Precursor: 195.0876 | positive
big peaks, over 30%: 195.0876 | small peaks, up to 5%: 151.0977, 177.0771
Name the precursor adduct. [M+H]+. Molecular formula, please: C8H10N4O2. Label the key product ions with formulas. 177.0771 C8H9N4O+; 151.0977 C7H11N4+. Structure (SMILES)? CC1=C(C(=O)O)Cn2ncnc2N1C. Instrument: Orbitrap ID-X. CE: NCE 15.
